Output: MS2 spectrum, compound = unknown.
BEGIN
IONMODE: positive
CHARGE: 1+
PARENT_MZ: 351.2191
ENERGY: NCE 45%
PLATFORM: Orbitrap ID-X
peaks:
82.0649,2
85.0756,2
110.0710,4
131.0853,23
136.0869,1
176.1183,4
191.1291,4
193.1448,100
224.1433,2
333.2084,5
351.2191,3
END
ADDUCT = [M+H]+
NEUTRAL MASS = 350.2107
PRECURSOR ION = C21H27N4O+
FRAGMENTS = 333.2084 C21H25N4+; 193.1448 C10H17N4+; 191.1291 C10H15N4+; 131.0853 C10H11+; 110.0710 C5H8N3+
NEUTRAL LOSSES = H2O (water) to 333.2084
FORMULA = C21H26N4O
RDBE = 11
GROUPS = amide, benzene ring, piperidine
SMILES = C1CC(c2nnc3n2CCC3)CCN1C(=O)Cc1ccc2c(c1)CCC2
